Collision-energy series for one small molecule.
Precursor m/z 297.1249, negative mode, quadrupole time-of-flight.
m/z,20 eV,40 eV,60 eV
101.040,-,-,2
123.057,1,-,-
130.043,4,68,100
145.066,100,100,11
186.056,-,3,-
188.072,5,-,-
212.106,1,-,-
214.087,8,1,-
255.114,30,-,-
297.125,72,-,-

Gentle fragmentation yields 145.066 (C10H9O-) as the main ion, while stronger fragmentation makes 130.043 (C9H6O-) the main ion.
1. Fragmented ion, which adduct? [M-H]-
2. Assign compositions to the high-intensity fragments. 255.114 C15H15N2O2-; 145.066 C10H9O-; 130.043 C9H6O-
3. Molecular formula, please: C17H18N2O3
4. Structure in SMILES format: c1(CNC(=O)c2coc3ccc(CC)cc23)oc(C)nc1C
